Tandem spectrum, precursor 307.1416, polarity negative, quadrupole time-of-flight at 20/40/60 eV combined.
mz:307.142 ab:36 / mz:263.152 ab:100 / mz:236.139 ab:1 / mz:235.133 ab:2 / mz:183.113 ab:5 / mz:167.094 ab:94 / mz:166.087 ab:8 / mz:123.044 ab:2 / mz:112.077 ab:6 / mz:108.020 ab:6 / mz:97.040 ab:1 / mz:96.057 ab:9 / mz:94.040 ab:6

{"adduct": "[M-H]-", "formula": "C14H20N4O4", "fragments": "263.152 C13H19N4O2-, 183.113 C9H15N2O2-, 167.094 C7H11N4O-, 166.087 C9H12NO2-, 112.077 C6H10NO-, 108.020 C4H2N3O-, 96.057 C4H6N3-, 94.040 C4H4N3-", "smiles": "CC(NC(=O)C1CCCC1)C(=O)Nc1cnn(CC(=O)O)c1"}
